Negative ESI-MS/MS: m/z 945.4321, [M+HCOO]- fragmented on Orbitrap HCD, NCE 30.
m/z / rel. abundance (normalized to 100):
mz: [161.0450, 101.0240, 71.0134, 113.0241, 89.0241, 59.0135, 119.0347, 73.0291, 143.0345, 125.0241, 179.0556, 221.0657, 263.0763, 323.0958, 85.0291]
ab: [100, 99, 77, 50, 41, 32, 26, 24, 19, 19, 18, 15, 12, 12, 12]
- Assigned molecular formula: C44H68O19
- Annotate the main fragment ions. 161.0450 C6H9O5-, 101.0240 C4H5O3-, 71.0134 C3H3O2-
- In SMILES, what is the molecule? COC1CC(OC2CCC3(C)C(CCC4C3CCC3(C)C(C5=CC(=O)OC5)C(OC(C)=O)CC43O)C2)OC(C)C1OC1OC(COC2OC(CO)C(O)C(O)C2O)C(O)C(O)C1O
- Compound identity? challenge-055
- Top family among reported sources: Apocynaceae
